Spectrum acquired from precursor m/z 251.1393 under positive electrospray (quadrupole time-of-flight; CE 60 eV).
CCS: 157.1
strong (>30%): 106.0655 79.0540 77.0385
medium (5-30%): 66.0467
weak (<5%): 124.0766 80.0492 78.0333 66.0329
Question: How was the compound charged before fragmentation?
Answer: [M+H]+
Question: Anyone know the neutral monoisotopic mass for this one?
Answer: 250.1317
Question: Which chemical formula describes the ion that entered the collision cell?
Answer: C13H19N2O3+
Question: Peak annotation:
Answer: 106.0655 C7H8N+; 78.0333 C5H4N+; 77.0385 C6H5+
Question: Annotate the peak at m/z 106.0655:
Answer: C7H8N+
Question: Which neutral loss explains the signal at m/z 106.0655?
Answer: C6H11NO3
Question: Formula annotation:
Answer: C13H18N2O3
Question: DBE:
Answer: 6
Question: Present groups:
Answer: carboxylic acid, amide, pyridine
Question: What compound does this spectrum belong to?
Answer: 2-[1-(4-ethylpyridin-2-yl)-N-(propan-2-yl)formamido]acetic acid
Question: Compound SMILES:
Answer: CCc1ccnc(C(=O)N(CC(=O)O)C(C)C)c1
